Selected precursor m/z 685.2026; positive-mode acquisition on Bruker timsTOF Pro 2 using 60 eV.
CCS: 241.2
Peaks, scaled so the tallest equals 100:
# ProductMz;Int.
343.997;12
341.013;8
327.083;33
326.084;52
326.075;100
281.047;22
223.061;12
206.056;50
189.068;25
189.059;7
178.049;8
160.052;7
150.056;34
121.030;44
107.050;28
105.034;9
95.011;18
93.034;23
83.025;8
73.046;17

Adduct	[2M+H]+
Formula	C16H14N4O5
Smiles	c1(C(N)=O)ccc(OCC(=O)NCc2noc(-c3ccco3)n2)cc1
